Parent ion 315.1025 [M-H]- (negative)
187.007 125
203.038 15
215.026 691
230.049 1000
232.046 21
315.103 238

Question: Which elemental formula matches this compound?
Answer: C16H17ClN4O
Question: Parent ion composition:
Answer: C16H16ClN4O-
Question: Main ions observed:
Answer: 230.049 C12H9ClN3-, 187.007 C10H4ClN2-
Question: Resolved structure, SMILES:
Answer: CC(C)NC(=O)CN(C)c1c(C#N)cnc2ccc(Cl)cc12
Question: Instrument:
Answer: Bruker timsTOF Pro 2
Question: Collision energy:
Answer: stepped 20/40/60 eV
Question: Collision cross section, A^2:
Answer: 168.5
